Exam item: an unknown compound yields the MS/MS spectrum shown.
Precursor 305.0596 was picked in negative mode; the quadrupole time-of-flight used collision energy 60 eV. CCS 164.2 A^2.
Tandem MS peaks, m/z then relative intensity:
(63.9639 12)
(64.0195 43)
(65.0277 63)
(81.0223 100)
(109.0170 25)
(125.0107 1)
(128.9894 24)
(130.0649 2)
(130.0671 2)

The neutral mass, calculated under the [M-H]- assumption, is 305.0596 + 1.0073 = 306.0669 Da.
Neutral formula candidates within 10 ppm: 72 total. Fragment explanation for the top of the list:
C9H15ClN6O2S +1.0 ppm, 100%
C8H15N6O3PS +1.6 ppm, 100%
C14H14N2O4S -1.8 ppm, 100%
Parsimony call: C14H14N2O4S (-1.8 ppm, RDBE 9) beats C9H15ClN6O2S, which covers the fragments equally but needs more heteroatom kinds.
Product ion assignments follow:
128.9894 C4H3NO2S-, loss of C10H10NO2
109.0170 C5H3NO2-, loss of C9H10NO2S
81.0223 C4H3NO-, loss of C10H10NO3S
65.0277 C4H3N-, loss of C10H10NO4S
64.0195 C4H2N-, loss of C10H11NO4S
Fragment-to-structure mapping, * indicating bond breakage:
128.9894 *c1cc(S(*)(=O)=O)c[nH]1
109.0170 *c1c[nH]c(C(=O)O)c1
65.0277 *c1c[nH]c(*)c1
64.0195 *c1c[nH]c(*)c1
The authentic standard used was 4-[(4-methyl-2,3-dihydro-1H-indol-1-yl)sulfonyl]-1H-pyrrole-2-carboxylic acid, C14H14N2O4S, SMILES Cc1cccc2c1CCN2S(=O)(=O)c1c[nH]c(C(=O)O)c1.
